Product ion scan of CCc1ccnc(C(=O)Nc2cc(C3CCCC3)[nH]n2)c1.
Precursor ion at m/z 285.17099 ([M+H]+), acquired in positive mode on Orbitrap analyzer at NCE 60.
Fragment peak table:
strong (>30%): 124.07515
medium (5-30%): 79.05373 106.06461 [C7H8N+] 267.16016 [C16H19N4+]
weak (<5%): 77.03809 [C6H5+] 95.04862
